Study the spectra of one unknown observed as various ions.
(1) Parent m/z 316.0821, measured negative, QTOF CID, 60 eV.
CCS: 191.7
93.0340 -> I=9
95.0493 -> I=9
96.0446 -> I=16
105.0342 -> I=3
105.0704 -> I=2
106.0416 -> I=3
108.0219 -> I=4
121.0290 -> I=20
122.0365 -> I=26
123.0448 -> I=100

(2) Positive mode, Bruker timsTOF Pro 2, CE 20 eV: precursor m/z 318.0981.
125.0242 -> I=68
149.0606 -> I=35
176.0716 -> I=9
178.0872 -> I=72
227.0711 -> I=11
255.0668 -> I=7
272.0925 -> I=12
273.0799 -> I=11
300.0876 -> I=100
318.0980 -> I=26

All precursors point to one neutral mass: 317.0894 from 316.0821 as [M-H]-, 317.0908 from 318.0981 as [M+H]+.
Question: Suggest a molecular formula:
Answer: C16H15NO6
Question: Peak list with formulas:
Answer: from the [M-H]- precursor, 123.0448 C7H7O2-, 122.0365 C7H6O2-, 121.0290 C7H5O2-, 96.0446 C5H6NO-, 95.0493 C6H7O-
Question: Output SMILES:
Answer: O=C(Cc1ccc2c(c1)OCCO2)NCc1ccc(C(=O)O)o1
